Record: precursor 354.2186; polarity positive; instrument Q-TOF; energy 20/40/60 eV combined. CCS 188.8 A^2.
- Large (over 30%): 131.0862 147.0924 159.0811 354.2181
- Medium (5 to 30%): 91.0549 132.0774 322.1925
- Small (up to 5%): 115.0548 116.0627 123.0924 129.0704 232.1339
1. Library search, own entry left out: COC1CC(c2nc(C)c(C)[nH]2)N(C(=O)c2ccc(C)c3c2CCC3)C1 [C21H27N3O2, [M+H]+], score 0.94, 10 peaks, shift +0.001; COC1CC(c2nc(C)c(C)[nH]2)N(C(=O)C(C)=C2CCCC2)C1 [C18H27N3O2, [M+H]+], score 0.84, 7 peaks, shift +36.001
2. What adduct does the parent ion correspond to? [M+H]+
3. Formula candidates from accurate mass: C16H30F3N3S (+0.2 ppm), C11H28FN9OS (-2.4 ppm), C21H27N3O2 (+2.8 ppm), C16H25F2N7 (-7.4 ppm), C18H28F5N (-8.1 ppm); 31 CHNOPSFCl formulas within 10 ppm
4. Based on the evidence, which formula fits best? C21H27N3O2
5. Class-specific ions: 91.0549 = benzyl/tropylium
6. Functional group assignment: amide, methoxy, benzene ring, pyrrolidine, imidazole
7. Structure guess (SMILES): COC1CC(c2nc(C)c(C)[nH]2)N(C(=O)c2cccc3c2CCCC3)C1
